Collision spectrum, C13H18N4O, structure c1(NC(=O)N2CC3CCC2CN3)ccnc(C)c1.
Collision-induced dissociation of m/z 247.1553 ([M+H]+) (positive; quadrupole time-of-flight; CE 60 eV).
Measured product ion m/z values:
# MZ Intensity assignment
77.038 3 C6H5+
79.041 3 C5H5N+
79.054 3 C6H7+
80.049 9 C5H6N+
81.057 3 C5H7N+
91.029 4 C5H3N2+
92.050 4 C6H6N+
93.057 3 C6H7N+
94.067 2 C6H8N+
96.081 2 C6H10N+
107.060 7 C6H7N2+
119.024 13 C6H3N2O+
134.047 12 C7H6N2O+
135.055 100 C7H7N2O+
Collision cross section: 162.5
